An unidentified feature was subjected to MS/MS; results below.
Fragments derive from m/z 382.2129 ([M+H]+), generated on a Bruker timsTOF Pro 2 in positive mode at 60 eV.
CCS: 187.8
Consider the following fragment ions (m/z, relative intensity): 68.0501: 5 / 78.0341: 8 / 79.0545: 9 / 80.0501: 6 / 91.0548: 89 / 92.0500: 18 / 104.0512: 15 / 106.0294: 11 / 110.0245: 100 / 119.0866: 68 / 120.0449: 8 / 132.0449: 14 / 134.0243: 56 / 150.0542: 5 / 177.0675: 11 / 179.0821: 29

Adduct [M+H]+ -> M = 382.2129 - 1.0073 = 381.2056 Da
Candidates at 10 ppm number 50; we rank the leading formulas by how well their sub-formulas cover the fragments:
C22H27N3O3 +1.0 ppm, 100%
C19H28FN3O4 -2.0 ppm, 100%
C17H28ClN7O +3.2 ppm, 100%
C20H32NO4P -3.3 ppm, 100%
Tied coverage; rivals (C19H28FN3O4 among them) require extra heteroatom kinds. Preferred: C22H27N3O3, +1.0 ppm, RDBE 11.
Annotated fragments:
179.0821 C9H11N2O2+, loss of C13H17NO
134.0243 C7H4NO2+, loss of C15H24N2O
132.0449 C8H6NO+, loss of C14H22N2O2
119.0866 C9H11+, loss of C13H17N3O3
110.0245 C5H4NO2+, loss of C17H24N2O
104.0512 C7H6N+, loss of C15H22N2O3
92.0500 C6H6N+, loss of C16H22N2O3
Substructures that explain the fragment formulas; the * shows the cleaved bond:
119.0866 *C(C)(C)c1ccccc1
Formula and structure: C22H27N3O3; CN(C)C(=O)c1ncoc1C1C2CC1N(C(=O)CC(C)(C)c1ccccc1)C2
